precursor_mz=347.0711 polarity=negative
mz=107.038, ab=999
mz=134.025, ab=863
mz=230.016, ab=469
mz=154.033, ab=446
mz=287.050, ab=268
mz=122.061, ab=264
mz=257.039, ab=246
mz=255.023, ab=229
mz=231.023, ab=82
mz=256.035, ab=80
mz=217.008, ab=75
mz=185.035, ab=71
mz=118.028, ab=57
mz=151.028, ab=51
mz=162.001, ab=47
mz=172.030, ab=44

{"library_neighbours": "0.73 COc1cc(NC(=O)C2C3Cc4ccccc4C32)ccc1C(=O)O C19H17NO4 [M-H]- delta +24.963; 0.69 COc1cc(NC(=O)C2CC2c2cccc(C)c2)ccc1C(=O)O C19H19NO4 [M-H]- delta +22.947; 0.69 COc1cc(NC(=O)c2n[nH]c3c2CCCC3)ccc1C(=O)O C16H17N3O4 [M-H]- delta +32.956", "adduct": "[M-H]-", "formula": "C16H16N2O5S", "smiles": "COc1cc(NC(=O)c2csc(C3CCCO3)n2)ccc1C(=O)O", "instrument": "Bruker timsTOF Pro 2", "collision_energy": "60 eV", "ccs": "188.6"}
